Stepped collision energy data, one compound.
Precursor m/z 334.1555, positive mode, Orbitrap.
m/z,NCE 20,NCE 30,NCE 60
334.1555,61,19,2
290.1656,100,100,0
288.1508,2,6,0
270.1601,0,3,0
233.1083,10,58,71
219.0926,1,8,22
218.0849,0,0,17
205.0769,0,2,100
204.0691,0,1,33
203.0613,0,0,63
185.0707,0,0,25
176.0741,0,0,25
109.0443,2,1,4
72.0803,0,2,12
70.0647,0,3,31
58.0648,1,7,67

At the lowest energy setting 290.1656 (C16H21FN3O+) is the base peak; at the highest, 205.0769 (C11H10FN2O+) is.
Adduct	[M+H]+
Fragments	290.1656 C16H21FN3O+, 233.1083 C13H14FN2O+, 219.0926 C12H12FN2O+, 218.0849 C12H11FN2O+, 205.0769 C11H10FN2O+, 204.0691 C11H9FN2O+, 203.0613 C11H8FN2O+, 185.0707 C11H9N2O+
Formula	C17H20FN3O3
Smiles	CCn1cc(C(=O)O)c(=O)c2cc(F)c(N3CCN(C)CC3)cc21
Name	Pefloxacin
